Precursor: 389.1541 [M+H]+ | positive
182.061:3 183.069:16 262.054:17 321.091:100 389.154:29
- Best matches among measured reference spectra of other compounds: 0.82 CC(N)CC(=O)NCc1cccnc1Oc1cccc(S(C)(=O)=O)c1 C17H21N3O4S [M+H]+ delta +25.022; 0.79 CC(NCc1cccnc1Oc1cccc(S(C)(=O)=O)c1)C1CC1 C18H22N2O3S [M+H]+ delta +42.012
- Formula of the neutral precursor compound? C20H24N2O4S
- Annotation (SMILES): CS(=O)(=O)c1cccc(Oc2ncccc2CNC2COC3(CCC3)C2)c1
- Name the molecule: N-{[2-(3-methanesulfonylphenoxy)pyridin-3-yl]methyl}-5-oxaspiro[3.4]octan-7-amine
- MS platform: Bruker timsTOF Pro 2
- CE: 20 eV
- Collision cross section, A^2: 189.1
